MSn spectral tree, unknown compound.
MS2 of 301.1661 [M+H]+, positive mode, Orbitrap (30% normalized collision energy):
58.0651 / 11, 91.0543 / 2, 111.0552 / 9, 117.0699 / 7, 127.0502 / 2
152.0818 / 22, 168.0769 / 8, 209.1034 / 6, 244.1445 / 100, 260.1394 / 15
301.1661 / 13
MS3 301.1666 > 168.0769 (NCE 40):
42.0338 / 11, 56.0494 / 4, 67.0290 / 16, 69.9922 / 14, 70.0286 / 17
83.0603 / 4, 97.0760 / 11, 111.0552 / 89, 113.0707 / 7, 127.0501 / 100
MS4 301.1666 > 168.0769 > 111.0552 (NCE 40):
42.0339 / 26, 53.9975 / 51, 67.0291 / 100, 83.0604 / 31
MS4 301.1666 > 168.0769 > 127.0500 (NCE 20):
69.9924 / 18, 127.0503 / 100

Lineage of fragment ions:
C16H21N4O2+ -(C9H11N)-> C7H10N3O2+ -(C2H3NO)-> C5H7N2O+
C16H21N4O2+ -(C9H11N)-> C7H10N3O2+ -(C2H3N)-> C5H7N2O2+
Formula: C16H20N4O2
Smiles: O=C(c1nonc1C)N1CCN(C)C(Cc2ccccc2)C1
